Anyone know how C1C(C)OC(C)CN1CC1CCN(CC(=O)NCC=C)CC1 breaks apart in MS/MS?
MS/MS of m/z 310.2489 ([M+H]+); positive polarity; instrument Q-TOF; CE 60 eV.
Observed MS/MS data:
MZ	Relative
70.0656	19.7
82.0657	44.2
95.0740	13.1
98.0969	19.6
110.0971	100.0
112.1129	28.1
138.0917	13.3
195.1495	36.8
Ion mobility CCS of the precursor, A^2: 174.4
